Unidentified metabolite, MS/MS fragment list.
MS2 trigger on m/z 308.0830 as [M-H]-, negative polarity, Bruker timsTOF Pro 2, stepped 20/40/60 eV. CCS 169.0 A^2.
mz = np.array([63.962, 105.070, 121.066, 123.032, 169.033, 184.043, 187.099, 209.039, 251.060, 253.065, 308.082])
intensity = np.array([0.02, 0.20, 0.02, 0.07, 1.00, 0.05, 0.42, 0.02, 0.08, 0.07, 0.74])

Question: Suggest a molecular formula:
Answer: C12H15N5O3S
Question: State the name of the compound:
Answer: 5-(2,4-dimethylbenzenesulfonamido)-N-methyl-1H-1,2,3-triazole-4-carboxamide
Question: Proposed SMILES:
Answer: CNC(=O)c1nn[nH]c1NS(=O)(=O)c1ccc(C)cc1C
